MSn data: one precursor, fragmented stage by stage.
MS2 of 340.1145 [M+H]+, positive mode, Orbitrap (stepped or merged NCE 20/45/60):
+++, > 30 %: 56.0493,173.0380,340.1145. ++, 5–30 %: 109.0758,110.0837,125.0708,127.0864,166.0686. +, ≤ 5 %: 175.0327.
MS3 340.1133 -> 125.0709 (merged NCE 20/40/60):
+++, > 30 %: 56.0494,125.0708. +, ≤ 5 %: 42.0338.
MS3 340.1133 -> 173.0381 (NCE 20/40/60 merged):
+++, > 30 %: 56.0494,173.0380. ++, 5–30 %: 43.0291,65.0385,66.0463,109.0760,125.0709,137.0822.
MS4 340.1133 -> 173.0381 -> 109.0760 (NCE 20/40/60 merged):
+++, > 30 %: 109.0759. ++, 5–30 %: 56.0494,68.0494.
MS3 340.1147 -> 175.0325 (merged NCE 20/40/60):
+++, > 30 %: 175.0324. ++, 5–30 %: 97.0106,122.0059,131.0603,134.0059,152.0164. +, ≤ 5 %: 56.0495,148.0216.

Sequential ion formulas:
C15H22N3O2S2+ -(C9H13NS)-> C6H9N2O2S+ -(O2S)-> C6H9N2+
FORMULA: C15H21N3O2S2
SMILES: Cc1nn(C)c(C)c1S(=O)(=O)N1CCC(c2ccsc2)CC1
